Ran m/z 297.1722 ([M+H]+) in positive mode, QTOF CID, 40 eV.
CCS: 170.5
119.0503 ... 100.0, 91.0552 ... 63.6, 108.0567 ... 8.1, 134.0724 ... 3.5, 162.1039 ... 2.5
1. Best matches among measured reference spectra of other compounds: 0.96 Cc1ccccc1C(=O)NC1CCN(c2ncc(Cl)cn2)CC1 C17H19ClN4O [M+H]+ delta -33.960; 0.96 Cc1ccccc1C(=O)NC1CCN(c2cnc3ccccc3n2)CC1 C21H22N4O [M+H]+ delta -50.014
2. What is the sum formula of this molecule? C17H20N4O
3. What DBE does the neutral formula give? 10
4. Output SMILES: C(=O)(NC1CCN(c2cnccn2)CC1)c1ccccc1C
